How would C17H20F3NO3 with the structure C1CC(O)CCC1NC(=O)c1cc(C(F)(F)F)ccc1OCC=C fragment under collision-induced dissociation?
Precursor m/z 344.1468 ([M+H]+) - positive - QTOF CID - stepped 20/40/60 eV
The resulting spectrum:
{"m_z": [79.054, 81.070, 96.081, 98.097, 99.081, 114.092, 161.021, 175.037, 183.062, 189.016, 201.017, 206.043, 229.047, 246.075, 286.105, 344.147], "I": [22, 100, 6, 5, 6, 7, 8, 11, 9, 32, 5, 10, 16, 18, 8, 57]}
